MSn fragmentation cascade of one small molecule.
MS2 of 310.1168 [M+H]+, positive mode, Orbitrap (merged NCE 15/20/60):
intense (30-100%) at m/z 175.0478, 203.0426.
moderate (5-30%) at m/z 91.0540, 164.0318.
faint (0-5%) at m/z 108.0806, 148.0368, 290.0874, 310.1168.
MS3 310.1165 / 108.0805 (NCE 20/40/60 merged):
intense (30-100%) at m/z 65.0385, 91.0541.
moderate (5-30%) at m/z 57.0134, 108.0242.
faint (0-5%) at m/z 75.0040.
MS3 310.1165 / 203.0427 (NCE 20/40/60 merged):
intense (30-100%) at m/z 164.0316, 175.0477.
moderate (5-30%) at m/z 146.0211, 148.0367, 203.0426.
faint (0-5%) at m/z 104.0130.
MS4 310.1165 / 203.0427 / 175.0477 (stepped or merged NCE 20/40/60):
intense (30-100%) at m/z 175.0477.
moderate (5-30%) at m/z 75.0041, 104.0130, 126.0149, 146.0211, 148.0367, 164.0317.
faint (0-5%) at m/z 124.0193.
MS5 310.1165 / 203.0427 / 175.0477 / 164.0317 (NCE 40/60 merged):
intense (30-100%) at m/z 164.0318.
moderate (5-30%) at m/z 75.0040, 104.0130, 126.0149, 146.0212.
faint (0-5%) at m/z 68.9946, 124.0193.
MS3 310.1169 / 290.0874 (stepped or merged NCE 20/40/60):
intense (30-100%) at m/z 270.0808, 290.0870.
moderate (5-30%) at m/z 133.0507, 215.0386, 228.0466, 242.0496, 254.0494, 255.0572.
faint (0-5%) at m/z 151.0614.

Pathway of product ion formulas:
C15H15F3N3O+, minus C8H5F3N2O gives C7H10N+
C15H15F3N3O+, minus C7H9N gives C8H6F3N2O+, minus CO gives C7H6F3N2+
Formula	C15H14F3N3O
Smiles	O=C(CNc1ccc(C(F)(F)F)cn1)NCc1ccccc1
